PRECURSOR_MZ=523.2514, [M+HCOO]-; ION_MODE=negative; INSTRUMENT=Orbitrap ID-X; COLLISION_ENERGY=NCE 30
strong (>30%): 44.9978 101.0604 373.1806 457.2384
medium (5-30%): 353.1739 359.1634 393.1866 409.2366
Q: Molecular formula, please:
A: C27H36F2O5
Q: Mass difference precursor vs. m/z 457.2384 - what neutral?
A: CH3FO2
Q: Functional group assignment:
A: ester, ketone, alcohol, steroid-type tetracycle
Q: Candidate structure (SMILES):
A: CCCCC(=O)OCC(=O)C1C(C)CC2C3CC(F)C4=CC(=O)C=CC4(C)C3(F)C(O)CC21C
Q: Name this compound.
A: diflucortolone valerate
